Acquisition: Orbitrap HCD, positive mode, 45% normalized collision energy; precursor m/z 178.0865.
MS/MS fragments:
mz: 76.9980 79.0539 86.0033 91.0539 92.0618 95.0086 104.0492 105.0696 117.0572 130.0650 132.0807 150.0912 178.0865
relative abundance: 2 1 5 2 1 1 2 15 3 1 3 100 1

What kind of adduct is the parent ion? [M+H]+. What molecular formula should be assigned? C10H11NO2. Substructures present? carboxylic acid; pyridine. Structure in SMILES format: O=C(O)c1cc2c(cn1)CCCC2. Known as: 5,6,7,8-tetrahydroisoquinoline-3-carboxylic acid.
